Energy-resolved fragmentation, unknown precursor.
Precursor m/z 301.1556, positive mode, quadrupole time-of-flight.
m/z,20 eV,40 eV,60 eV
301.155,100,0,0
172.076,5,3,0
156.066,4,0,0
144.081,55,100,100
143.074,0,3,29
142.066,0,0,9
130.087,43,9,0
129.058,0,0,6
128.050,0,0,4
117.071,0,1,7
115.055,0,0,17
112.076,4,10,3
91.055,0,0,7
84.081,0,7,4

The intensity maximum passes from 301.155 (C17H21N2O3+) at low energy to 144.081 (C10H10N+) at high energy.
ADDUCT: [M+H]+
FRAGMENTS: 144.081 C10H10N+; 143.074 C10H9N+; 130.087 C6H12NO2+; 115.055 C9H7+
FORMULA: C17H20N2O3
SMILES: Cc1cccc2[nH]cc(CC(=O)N3CCC(C(=O)O)CC3)c12
